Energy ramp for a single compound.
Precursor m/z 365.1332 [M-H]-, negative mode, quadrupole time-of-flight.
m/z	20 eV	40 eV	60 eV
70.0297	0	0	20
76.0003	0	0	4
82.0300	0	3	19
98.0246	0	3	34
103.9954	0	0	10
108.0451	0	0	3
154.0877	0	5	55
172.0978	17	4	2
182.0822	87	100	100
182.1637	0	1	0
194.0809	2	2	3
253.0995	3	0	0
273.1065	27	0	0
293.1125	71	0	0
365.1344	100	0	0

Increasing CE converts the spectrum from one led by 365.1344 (C15H20F3N2O5-) to one led by 182.0822 (C9H12NO3-).
FORMULA: C15H21F3N2O5
SMILES: O=C(O)CCN(CC1CCCO1)C(=O)C1CC(=O)N(CC(F)(F)F)C1
